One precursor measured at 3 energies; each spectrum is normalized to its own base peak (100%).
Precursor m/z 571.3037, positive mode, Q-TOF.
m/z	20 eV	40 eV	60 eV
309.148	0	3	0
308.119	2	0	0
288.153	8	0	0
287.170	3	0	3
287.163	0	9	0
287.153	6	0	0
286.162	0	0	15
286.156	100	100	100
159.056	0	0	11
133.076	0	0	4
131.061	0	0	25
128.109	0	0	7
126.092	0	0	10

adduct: [2M+H]+
fragments: 286.156 C16H20N3O2+, 159.056 C9H7N2O+, 131.061 C8H7N2+
formula: C16H19N3O2
smiles: O=C(Cc1c[nH]c2ncccc12)N1CCOC2CCCC21
